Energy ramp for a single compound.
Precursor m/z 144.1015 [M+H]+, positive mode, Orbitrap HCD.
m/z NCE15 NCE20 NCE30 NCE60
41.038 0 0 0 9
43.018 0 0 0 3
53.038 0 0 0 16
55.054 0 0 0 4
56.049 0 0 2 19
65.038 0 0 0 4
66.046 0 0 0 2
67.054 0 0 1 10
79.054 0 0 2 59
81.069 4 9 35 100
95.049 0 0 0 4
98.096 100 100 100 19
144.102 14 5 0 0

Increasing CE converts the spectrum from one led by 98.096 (C6H12N+) to one led by 81.069 (C6H9+).
Peak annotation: 98.096 C6H12N+, 81.069 C6H9+, 79.054 C6H7+, 56.049 C3H6N+, 53.038 C4H5+. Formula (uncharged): C7H13NO2. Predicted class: Organic acids and derivatives / Carboxylic acids and derivatives. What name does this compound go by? Cyclopentylglycine. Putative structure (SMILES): NC(C(=O)O)C1CCCC1.
